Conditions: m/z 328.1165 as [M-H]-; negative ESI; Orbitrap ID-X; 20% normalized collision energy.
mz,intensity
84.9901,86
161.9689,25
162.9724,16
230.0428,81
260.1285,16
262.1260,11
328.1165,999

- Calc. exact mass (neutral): 329.1239
- Which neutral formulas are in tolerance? C16H18F3NO3 (-0.3 ppm), C12H17F2N7S (+1.1 ppm), C11H19ClF3N5O (+2.3 ppm), C9H18F3N7OS (-2.4 ppm), C10H19F3N5O2P (+2.8 ppm); 28 CHNOPSFCl formulas within 5 ppm
- Assigned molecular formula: C16H18F3NO3
- Please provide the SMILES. O=C(NC1CCC12CCOCC2)c1cccc(OC(F)(F)F)c1
